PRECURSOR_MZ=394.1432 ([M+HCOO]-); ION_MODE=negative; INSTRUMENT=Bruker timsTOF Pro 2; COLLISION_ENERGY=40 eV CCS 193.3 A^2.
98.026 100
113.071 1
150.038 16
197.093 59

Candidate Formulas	C11H24N7O2PS (0.0 ppm), C12H24ClN7OS (-0.5 ppm), C20H19F4N (-1.0 ppm), C17H23N3O3S (-2.9 ppm), C25H19NO (-4.8 ppm); 61 CHNOPSFCl formulas within 10 ppm
Formula	C17H23N3O3S
Fragments	197.093 C9H13N2O3-; 150.038 C8H8NS-; 98.026 C4H4NO2-
Rdbe	8
Smiles	C(=O)(NCC)C(C)NC(=O)CCC(=O)N1CCSc2ccccc21
